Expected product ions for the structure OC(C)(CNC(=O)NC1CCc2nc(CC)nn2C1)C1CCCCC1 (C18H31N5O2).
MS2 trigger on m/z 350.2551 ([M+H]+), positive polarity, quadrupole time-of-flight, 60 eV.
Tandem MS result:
81.071,3 [C6H9+];95.061,3 [C5H7N2+];98.072,2 [C4H8N3+];110.072,3 [C5H8N3+];111.080,19 [C7H11O+];124.088,9 [C6H10N3+];135.080,2;148.088,5 [C8H10N3+]
150.104,35 [C8H12N3+];178.087,3 [C10H12NO2+];193.110,100 [C9H13N4O+]
CCS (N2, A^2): 192.3
